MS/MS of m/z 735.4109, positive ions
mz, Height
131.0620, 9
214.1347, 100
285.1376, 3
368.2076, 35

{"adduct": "[2M+H]+", "formula": "C20H25N5O2", "groups": "tertiary amine; benzene ring; piperidine; pyrazole", "smiles": "c1cc2cn[nH]c2cc1CN1CCCCC1c1nnc(C2CCOCC2)o1", "instrument": "Bruker timsTOF Pro 2", "collision_energy": "stepped 20/40/60 eV", "ccs": "267.3"}
